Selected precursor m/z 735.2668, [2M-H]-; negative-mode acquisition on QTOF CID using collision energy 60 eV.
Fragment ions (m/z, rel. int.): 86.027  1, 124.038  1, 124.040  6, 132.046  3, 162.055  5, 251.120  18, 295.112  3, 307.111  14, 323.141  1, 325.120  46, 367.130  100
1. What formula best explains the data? C20H20N2O5
2. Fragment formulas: 367.130 C20H19N2O5-; 325.120 C18H17N2O4-; 251.120 C16H15N2O-
3. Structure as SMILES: O=C1OCCN1c1cccc(C(=O)Nc2cccc(CCOC(C)=O)c2)c1
